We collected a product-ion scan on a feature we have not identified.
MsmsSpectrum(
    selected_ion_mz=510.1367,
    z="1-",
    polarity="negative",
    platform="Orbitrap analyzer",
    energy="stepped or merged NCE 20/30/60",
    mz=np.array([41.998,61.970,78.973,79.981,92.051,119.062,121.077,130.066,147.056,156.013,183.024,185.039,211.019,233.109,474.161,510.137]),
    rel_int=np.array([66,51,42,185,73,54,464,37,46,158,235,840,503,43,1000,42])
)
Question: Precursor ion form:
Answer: [M+Cl]-
Question: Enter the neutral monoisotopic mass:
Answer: 475.1678
Question: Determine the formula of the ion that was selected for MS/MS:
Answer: C25H25ClN5O3S-
Question: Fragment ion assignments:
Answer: 474.161 C25H24N5O3S-, 211.019 C8H7N2O3S-, 185.039 C7H9N2O2S-
Question: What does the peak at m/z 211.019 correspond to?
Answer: C8H7N2O3S-
Question: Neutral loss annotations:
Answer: ClH (hydrogen chloride) to 474.161
Question: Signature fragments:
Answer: 41.998 = cyanate
Question: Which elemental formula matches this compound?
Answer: C25H25N5O3S
Question: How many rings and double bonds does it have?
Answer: 16
Question: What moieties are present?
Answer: sulfonamide; urea; benzene ring; pyrazole
Question: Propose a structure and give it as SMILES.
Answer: NS(=O)(=O)c1cccc(CNC(=O)NCc2cn(Cc3ccccc3)nc2-c2ccccc2)c1
